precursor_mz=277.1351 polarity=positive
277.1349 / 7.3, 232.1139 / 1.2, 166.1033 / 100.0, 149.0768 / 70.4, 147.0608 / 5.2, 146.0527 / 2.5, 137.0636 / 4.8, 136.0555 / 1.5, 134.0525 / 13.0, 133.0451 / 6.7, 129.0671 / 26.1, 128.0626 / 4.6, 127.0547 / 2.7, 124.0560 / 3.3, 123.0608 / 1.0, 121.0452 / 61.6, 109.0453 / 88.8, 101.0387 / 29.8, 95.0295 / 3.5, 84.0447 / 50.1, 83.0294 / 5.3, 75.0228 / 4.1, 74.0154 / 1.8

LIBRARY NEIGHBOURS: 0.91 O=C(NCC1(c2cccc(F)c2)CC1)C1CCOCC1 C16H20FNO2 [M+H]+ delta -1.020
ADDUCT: [M+H]+
FORMULA: C15H17FN2O2
FRAGMENTS: 166.1033 C10H13FN+; 149.0768 C10H10F+; 109.0453 C7H6F+
DIAGNOSTIC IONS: 109.0453 = fluorobenzyl
GROUPS: amide, lactam, benzene ring, aryl fluoride
SMILES: O=C1CCC(C(=O)NCC2(c3ccc(F)cc3)CC2)N1
INSTRUMENT: Bruker timsTOF Pro 2
COLLISION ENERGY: stepped 20/40/60 eV
CCS: 160.6
